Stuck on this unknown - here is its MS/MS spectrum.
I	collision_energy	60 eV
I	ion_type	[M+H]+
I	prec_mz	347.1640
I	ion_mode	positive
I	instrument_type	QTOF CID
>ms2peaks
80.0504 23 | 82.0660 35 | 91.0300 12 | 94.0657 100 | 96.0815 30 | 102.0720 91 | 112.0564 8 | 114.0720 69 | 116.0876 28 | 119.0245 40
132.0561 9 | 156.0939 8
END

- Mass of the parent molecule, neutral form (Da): 346.1554
- PRECURSOR_FORMULA: C16H20FN6O2+
- Which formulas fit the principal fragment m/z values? 132.0561 C7H6N3+; 119.0245 C6H3N2O+; 116.0876 C6H11FN+; 114.0720 C6H9FN+; 112.0564 C6H7FN+; 102.0720 C5H9FN+; 96.0815 C6H10N+; 82.0660 C5H8N+
- Interpret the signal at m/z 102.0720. C5H9FN+
- Precursor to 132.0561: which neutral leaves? C9H14FN3O2
- Give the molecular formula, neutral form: C16H19FN6O2
- Ring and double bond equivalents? 10
- Present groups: amide, tertiary amine, nitrile, pyrrolidine
- Write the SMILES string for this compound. Cc1nc(CN2CC(F)CC2CN(C)C(=O)c2cc(C#N)c[nH]2)no1
